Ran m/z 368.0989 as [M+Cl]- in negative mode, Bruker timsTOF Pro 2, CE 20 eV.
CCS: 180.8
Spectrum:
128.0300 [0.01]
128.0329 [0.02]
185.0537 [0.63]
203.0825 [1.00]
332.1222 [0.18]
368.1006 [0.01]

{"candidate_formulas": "C17H17F2N3O2 (+1.8 ppm), C17H20FN3OS (-4.8 ppm), C12H26ClFNO4P (+6.9 ppm); 54 CHNOPSFCl formulas within 10 ppm", "formula": "C17H17F2N3O2", "fragments": "332.1222 C17H16F2N3O2-, 203.0825 C11H11N2O2-", "smiles": "Cc1ccc(CNC(=O)NCC(=O)Nc2ccc(F)c(F)c2)cc1"}
